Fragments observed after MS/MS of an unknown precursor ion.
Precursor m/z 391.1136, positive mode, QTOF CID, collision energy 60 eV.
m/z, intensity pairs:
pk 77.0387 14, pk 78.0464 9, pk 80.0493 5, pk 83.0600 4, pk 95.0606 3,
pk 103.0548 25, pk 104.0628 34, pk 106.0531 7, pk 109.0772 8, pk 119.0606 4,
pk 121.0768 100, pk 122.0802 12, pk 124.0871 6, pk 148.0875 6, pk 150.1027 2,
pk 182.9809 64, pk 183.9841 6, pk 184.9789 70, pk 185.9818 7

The [M+H]+ assignment implies a neutral mass of 391.1136 - 1.0073 = 390.1063 Da.
Allowing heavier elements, C18H23BrN4O fits at +2.1 ppm (RDBE 9).
Which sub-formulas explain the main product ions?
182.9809 C8H8Br+, loss of C10H16N4O
121.0768 C7H9N2+, loss of C11H15BrN2O
104.0628 C8H8+, loss of C10H16BrN4O
103.0548 C8H7+, loss of C10H17BrN4O
77.0387 C6H5+, loss of C12H19BrN4O; phenyl
Annotated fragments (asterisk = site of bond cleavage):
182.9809 *Cc1ccc(C)c(Br)c1
104.0628 *Cc1ccc(C)c(*)c1
103.0548 *Cc1ccc(C)c(*)c1
Output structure CC(=O)NC1CN(Cc2ccc(C)c(Br)c2)CC1c1nccn1C, formula C18H23BrN4O.
